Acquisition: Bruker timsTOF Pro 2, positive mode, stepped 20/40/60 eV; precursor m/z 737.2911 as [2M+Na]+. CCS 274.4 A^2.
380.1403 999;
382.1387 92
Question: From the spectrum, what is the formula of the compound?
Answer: C19H23N3O2S
